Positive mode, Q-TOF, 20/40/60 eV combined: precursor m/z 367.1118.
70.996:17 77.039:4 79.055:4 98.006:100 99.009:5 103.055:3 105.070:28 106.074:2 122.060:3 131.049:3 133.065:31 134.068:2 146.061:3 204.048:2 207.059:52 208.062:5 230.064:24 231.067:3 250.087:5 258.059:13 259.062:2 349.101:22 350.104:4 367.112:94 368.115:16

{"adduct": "[M+H]+", "formula": "C20H18N2O3S", "diagnostic_ions": "77.039 = phenyl", "smiles": "C(=O)(Nc1cccc(OCc2cscn2)c1)C1COc2ccccc2C1"}
